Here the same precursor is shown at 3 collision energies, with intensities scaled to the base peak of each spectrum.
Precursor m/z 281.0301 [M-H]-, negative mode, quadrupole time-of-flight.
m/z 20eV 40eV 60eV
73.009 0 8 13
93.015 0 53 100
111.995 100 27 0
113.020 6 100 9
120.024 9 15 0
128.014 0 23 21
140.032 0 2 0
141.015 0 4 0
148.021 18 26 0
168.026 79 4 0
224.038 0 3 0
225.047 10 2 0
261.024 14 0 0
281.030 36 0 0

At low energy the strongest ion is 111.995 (C5H3ClN-), but at high energy 93.015 (C6H2F-) outgrows it.
{"fragments": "261.024 C13H7ClFN2O-; 225.047 C13H6FN2O-; 168.026 C8H4F2NO-; 148.021 C8H3FNO-; 128.014 C8H2NO-; 113.020 C6H3F2-; 111.995 C5H3ClN-; 93.015 C6H2F-", "formula": "C13H9ClF2N2O", "name": "3-chloro-N-[(2,4-difluorophenyl)methyl]pyridine-4-carboxamide", "smiles": "O=C(NCc1ccc(F)cc1F)c1ccncc1Cl"}
